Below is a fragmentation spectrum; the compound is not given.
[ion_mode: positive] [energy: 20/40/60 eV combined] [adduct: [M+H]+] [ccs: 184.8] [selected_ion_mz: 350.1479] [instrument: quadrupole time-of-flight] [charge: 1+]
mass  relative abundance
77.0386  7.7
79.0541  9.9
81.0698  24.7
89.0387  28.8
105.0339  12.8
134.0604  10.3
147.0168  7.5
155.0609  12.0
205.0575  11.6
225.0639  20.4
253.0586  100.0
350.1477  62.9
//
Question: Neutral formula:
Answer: C18H18F3N3O
Question: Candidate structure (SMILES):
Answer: CC12CC(CN1C(=O)c1ccc(Cn3ccc(C(F)(F)F)n3)cc1)C2
Question: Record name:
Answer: 1-methyl-2-(4-{[3-(trifluoromethyl)-1H-pyrazol-1-yl]methyl}benzoyl)-2-azabicyclo[2.1.1]hexane
